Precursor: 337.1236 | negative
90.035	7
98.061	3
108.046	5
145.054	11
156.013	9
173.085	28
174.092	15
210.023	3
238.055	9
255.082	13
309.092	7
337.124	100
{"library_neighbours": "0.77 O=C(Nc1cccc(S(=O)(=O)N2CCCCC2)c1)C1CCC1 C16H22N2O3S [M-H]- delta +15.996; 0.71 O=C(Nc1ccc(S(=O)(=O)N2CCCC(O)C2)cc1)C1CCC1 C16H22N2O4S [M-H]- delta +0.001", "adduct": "[M-H]-", "neutral_mass": "338.1300", "formula": "C16H22N2O4S", "groups": "amide; alcohol; sulfonamide; benzene ring; piperidine", "smiles": "O=C(Nc1cccc(S(=O)(=O)N2CCCC(O)C2)c1)C1CCC1", "instrument": "Bruker timsTOF Pro 2", "collision_energy": "stepped 20/40/60 eV", "ccs": "176.4"}
